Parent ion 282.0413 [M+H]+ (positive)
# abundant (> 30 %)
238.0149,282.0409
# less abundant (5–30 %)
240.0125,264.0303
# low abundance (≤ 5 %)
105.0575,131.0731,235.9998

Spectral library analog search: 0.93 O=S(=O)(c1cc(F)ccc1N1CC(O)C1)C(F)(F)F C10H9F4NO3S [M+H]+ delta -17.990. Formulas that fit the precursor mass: C9H13Cl2N3O3 (+2.2 ppm), C10H10F3NO3S (+2.4 ppm), C7H8F5NO5 (+6.3 ppm), C7H14F3NO3S2 (-9.6 ppm); 41 CHNOPSFCl formulas within 10 ppm. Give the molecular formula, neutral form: C10H10F3NO3S. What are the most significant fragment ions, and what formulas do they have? 264.0303 C10H9F3NO2S+; 238.0149 C8H7F3NO2S+; 105.0575 C7H7N+. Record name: 1-(4-trifluoromethanesulfonylphenyl)azetidin-3-ol. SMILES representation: C(F)(F)(F)S(=O)(=O)c1ccc(N2CC(O)C2)cc1. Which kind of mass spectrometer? Bruker timsTOF Pro 2. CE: 20 eV. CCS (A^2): 162.1.
